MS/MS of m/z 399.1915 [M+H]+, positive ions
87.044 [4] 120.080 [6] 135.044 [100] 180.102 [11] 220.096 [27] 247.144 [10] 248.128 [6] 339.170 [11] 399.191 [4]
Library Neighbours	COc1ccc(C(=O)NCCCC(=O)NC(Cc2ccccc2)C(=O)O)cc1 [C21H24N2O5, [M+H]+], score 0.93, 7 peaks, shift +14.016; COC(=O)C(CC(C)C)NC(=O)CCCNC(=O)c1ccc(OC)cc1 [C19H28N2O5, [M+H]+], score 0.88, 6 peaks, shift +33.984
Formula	C22H26N2O5
Fragments	339.170 C20H23N2O3+, 220.096 C12H14NO3+, 135.044 C8H7O2+
Diagnostic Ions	135.044 = methylenedioxybenzyl or methoxybenzoyl, 120.080 = phenylalanine immonium
Groups	ester, amide, methoxy, benzene ring
Smiles	COC(=O)C(Cc1ccccc1)NC(=O)CCCNC(=O)c1cccc(OC)c1
Instrument	Orbitrap ID-X
Collision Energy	20% (normalized)
